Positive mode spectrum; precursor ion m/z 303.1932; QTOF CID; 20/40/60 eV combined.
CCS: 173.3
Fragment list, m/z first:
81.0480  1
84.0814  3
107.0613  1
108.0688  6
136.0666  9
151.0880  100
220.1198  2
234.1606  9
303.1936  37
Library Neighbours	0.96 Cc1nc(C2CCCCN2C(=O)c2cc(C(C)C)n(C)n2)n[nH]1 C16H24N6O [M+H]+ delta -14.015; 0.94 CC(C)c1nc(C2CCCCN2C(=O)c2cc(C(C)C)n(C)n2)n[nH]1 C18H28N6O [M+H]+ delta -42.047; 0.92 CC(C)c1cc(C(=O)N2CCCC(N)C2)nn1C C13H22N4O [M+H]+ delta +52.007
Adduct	[M+H]+
Candidate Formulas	C17H25F3O (+0.6 ppm), C15H22N6O (+1.4 ppm), C15H30N2S2 (+2.9 ppm), C14H27ClN4O (-4.7 ppm); 16 CHNOPSFCl formulas within 10 ppm
Formula	C15H22N6O
Fragments	234.1606 C13H20N3O+, 151.0880 C8H11N2O+, 108.0688 C6H8N2+
Smiles	CC(C)c1cc(C(=O)N2CCCCC2c2nc[nH]n2)nn1C
